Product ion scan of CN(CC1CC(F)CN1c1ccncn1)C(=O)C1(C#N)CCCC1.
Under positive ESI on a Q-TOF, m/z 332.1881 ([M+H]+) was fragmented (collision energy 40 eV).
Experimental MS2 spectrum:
BIG PEAKS, >30%: 160.088,180.094,332.188
MID-SIZE PEAKS, 5-30%: 94.066,108.056,167.086,217.134
Ion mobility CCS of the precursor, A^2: 172.5
